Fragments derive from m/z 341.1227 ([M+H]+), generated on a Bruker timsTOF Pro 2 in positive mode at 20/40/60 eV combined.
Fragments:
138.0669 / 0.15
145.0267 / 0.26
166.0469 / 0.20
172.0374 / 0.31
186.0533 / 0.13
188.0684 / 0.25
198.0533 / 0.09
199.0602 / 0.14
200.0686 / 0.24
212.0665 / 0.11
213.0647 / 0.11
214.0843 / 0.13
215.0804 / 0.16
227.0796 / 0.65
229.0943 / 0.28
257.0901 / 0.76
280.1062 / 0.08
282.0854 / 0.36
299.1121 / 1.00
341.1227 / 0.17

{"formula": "C15H15F3N4O2", "smiles": "Cc1nc(C(=O)N2CCN(c3cccc(C(F)(F)F)c3)CC2)no1", "name": "1-(5-methyl-1,2,4-oxadiazole-3-carbonyl)-4-[3-(trifluoromethyl)phenyl]piperazine"}
